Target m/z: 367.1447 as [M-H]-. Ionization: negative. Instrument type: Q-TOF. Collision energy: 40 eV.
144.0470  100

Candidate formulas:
C24H20N2O2 (-1.4 ppm), C14H26F5O3P (-5.4 ppm), C12H17F5N8 (+6.4 ppm), C12H24N4O9 (-6.4 ppm), C16H21FN4O5 (+6.5 ppm); 82 CHNOPSFCl formulas within 10 ppm
What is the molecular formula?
C24H20N2O2
Substructures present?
amide; benzene ring; pyridine
Suggested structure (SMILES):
CC(NC(=O)c1cc2ccccc2c(=O)[nH]1)c1ccc(-c2ccccc2)cc1
